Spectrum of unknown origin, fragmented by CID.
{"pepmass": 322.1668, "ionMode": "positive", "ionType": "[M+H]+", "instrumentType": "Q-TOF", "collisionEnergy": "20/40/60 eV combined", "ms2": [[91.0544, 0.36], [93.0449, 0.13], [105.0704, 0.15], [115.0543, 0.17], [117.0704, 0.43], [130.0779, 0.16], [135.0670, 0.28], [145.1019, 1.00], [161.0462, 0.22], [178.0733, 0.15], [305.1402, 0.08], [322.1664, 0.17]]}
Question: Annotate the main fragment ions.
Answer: 145.1019 C11H13+; 117.0704 C9H9+; 91.0544 C7H7+
Question: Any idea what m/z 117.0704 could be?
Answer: C9H9+
Question: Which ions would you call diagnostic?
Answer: 91.0544 = benzyl/tropylium
Question: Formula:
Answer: C18H19N5O
Question: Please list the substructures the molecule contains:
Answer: urea, benzene ring, pyridine
Question: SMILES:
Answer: CC1CC1C(NC(=O)Nc1nnc2ccccn12)c1ccccc1
